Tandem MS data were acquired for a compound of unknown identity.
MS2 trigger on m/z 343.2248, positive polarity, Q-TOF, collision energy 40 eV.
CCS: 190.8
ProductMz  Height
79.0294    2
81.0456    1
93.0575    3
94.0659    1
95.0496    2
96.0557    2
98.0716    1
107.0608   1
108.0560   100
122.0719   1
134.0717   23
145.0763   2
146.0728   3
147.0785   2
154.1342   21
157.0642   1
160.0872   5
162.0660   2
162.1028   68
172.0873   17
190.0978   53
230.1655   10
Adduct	[M+H]+
Neutral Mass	342.2168
Precursor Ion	C18H27N6O+
Fragments	230.1655 C14H20N3+, 190.0978 C10H12N3O+, 172.0873 C10H10N3+, 162.1028 C9H12N3+, 160.0872 C9H10N3+, 154.1342 C8H16N3+, 134.0717 C7H8N3+, 108.0560 C5H6N3+
Formula	C18H26N6O
Rdbe	9
Groups	amide, aniline nitrogen, piperidine, pyrazole
Name	N-[3-(2,2-dimethylpropyl)-1H-pyrazol-5-yl]-1-(pyrazin-2-yl)piperidine-4-carboxamide
Smiles	CC(C)(C)Cc1cc(NC(=O)C2CCN(c3cnccn3)CC2)[nH]n1
